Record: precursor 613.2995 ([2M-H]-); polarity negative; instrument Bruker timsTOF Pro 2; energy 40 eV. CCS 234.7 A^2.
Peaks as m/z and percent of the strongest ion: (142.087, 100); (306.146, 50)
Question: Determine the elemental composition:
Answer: C15H21N3O4
Question: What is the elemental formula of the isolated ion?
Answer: C30H41N6O8-
Question: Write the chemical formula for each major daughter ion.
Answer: 306.146 C15H20N3O4-; 142.087 C7H12NO2-
Question: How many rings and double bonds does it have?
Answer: 7
Question: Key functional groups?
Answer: carboxylic acid, urea, piperidine
Question: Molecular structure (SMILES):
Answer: O=C(O)CC1CCCN(C(=O)NCc2cc(C3CC3)no2)C1
